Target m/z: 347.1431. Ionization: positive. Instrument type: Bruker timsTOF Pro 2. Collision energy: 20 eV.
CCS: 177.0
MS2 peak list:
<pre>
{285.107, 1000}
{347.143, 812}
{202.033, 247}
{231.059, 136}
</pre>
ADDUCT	[M+H]+
FORMULA	C18H22N2O3S
SMILES	O=C(c1csc(Cc2ccccc2)n1)N1CCC(OCCO)CC1
NAME	2-{[1-(2-benzyl-1,3-thiazole-4-carbonyl)piperidin-4-yl]oxy}ethan-1-ol
